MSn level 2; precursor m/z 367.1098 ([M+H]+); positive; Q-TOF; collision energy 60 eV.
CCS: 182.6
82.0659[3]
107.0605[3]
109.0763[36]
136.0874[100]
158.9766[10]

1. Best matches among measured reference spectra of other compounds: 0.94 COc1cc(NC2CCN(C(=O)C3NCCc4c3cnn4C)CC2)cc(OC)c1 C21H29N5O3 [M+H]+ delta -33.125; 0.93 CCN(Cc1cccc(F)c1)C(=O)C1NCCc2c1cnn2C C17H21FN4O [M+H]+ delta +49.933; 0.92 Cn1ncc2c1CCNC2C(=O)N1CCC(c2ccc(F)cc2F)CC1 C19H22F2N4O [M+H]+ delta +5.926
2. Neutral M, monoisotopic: 366.1014
3. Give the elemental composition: C17H20Cl2N4O
4. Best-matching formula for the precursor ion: C17H21Cl2N4O+
5. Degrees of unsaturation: 9
6. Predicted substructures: amide, secondary amine, benzene ring, pyrazole, aryl chloride
7. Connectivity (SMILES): Cn1ncc2c1CCNC2C(=O)NCCCc1c(Cl)cccc1Cl
